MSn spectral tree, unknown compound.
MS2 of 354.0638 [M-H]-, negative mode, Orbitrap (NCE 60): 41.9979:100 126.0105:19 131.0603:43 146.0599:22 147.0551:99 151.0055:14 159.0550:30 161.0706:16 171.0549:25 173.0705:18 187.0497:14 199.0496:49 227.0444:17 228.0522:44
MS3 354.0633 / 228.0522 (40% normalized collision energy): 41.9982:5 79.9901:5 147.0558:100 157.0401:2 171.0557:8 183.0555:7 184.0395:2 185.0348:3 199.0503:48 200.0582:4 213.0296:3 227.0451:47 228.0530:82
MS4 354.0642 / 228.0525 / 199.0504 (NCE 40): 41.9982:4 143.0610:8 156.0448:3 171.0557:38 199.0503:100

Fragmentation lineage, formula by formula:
C18H13ClN3O3-, minus C6H5ClN gives C12H8N2O3-, minus CHO gives C11H7N2O2-
1. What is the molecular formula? C18H14ClN3O3
2. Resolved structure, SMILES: Cc1cc(C)c2c3c(oc2n1)C(=O)N(c1cccc(Cl)c1)CC(=O)N3
